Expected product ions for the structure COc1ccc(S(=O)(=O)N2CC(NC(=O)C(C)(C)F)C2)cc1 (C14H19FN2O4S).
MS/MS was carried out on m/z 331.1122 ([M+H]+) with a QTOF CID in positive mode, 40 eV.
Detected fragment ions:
abundant, > 30 % at m/z 107.0499 171.0117 123.0448 77.0395.
less abundant, 5–30 % at m/z 135.0560 92.0267 155.0169.
low abundance, ≤ 5 % at m/z 95.0500.
